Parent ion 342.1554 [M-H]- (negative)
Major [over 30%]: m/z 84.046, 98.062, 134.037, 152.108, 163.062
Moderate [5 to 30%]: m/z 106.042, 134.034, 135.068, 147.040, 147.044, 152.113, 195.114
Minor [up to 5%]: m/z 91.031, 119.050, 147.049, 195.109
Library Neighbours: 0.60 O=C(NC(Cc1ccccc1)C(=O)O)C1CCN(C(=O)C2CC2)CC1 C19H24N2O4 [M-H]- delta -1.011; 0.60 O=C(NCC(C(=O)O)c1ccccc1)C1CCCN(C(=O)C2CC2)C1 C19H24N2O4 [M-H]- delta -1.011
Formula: C17H21N5O3
Fragments: 163.062 C7H7N4O-, 147.044 C9H7O2-, 119.050 C8H7O-, 84.046 C4H6NO-
Rdbe: 10
Groups: amide; piperidine; furan
Smiles: O=C(NCc1nc(-c2ccco2)n[nH]1)C1CCCN(C(=O)C2CC2)C1
Name: 1-cyclopropanecarbonyl-N-{[3-(furan-2-yl)-1H-1,2,4-triazol-5-yl]methyl}piperidine-3-carboxamide
Instrument: Bruker timsTOF Pro 2
Collision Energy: 60 eV
Ccs: 185.9
